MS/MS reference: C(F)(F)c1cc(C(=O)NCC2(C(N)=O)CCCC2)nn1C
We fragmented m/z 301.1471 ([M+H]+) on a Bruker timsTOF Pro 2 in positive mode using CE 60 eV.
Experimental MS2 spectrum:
≤ 5 %: 79.0536 [C6H7+]; 81.0711 [C6H9+]; 82.0286 [C4H4NO+]; 84.0220. 5–30 %: 80.0362 [C4H4N2+]; 81.0444 [C4H5N2+]. > 30 %: 159.0365 [C6H5F2N2O+].
CCS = 236.0
